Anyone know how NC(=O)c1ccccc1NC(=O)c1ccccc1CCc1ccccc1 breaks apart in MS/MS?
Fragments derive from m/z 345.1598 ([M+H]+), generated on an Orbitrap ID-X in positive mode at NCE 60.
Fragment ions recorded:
strong (>30%): 103.0537
medium (5-30%): 91.0538 131.0487 191.0851
weak (<5%): 166.0773 179.0851 194.0722 204.0803 232.0752
